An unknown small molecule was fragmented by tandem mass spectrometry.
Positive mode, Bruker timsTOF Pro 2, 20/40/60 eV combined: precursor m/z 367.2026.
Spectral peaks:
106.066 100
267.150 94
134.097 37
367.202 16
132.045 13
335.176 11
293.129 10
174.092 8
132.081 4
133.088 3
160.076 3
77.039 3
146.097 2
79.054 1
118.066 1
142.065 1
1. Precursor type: [M+H]+
2. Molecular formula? C22H26N2O3
3. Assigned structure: c1cc(CC(=O)N2CCCc3ccccc32)ccc1NC(=O)CC(C)OC
4. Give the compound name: 3-methoxy-N-{4-[2-oxo-2-(1,2,3,4-tetrahydroquinolin-1-yl)ethyl]phenyl}butanamide
